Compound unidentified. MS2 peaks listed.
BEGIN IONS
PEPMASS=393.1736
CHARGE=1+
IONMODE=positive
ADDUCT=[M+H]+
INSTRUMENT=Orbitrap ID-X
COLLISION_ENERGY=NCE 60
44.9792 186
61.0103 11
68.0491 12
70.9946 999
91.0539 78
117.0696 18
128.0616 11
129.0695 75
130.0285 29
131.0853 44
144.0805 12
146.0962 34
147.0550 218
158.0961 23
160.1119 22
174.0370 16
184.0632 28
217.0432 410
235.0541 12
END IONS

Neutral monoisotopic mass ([M+H]+): 393.1736 - 1.0073 = 392.1663 Da
There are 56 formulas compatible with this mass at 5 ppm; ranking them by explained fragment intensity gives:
C22H24N4OS -1.9 ppm, 99%
C14H26ClFN8S -2.7 ppm, 99%
C12H22F2N10OS -0.9 ppm, 81%
C17H24F4N4S +1.4 ppm, 69%
C15H21FN10S +2.0 ppm, 69%
Fragment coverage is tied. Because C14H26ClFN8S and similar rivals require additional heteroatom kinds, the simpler C22H24N4OS is chosen (-1.9 ppm; RDBE 13).
Fragment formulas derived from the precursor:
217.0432 C11H9N2OS+, loss of C11H16N2
146.0962 C10H12N+, loss of C12H13N3OS
131.0853 C10H11+, loss of C12H14N4OS
129.0695 C10H9+, loss of C12H16N4OS
91.0539 C7H7+, loss of C15H18N4OS; benzyl/tropylium
Answer: C22H24N4OS, NCC1CN(Cc2csc(-c3ccc(C(N)=O)cc3)n2)CC1c1ccccc1
